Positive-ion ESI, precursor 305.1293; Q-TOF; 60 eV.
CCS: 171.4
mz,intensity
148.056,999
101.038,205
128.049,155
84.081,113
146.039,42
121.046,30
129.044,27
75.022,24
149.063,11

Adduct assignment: [M+H]+. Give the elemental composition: C16H17FN2O3. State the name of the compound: 1-[2-(6-fluoro-1H-indol-3-yl)acetyl]-3-methylpyrrolidine-3-carboxylic acid. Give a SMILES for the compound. CC1(C(=O)O)CCN(C(=O)Cc2c[nH]c3cc(F)ccc23)C1.
